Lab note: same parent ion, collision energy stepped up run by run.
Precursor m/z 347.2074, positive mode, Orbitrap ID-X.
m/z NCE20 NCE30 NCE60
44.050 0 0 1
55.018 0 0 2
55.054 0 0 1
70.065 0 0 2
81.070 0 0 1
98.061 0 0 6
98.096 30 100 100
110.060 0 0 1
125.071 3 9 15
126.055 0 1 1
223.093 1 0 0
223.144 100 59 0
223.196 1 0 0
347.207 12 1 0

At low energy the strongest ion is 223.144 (C12H19N2O2+), but at high energy 98.096 (C6H12N+) outgrows it.
- Which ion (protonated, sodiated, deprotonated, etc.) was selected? [M+H]+
- Chemical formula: C18H26N4O3
- Structure, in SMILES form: Cc1ncnc(OCC2CCN(C(=O)C3CCC(=O)NC3)CC2)c1C
